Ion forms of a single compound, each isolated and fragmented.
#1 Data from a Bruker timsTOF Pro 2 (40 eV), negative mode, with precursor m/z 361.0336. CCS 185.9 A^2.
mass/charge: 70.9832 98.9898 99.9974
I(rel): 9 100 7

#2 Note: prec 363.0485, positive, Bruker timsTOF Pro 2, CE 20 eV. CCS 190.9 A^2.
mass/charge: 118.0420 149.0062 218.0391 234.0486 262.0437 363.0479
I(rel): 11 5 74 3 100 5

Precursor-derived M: 362.0409 from 361.0336 as [M-H]-; 362.0412 from 363.0485 as [M+H]+.
- Formula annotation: C16H12ClFN4OS
- Which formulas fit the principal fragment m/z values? from the [M+H]+ precursor, 218.0391 C10H8N3OS+
- Proposed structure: O=C(Nc1cc(Cl)ccc1F)c1ccc(CSc2nnc[nH]2)cc1
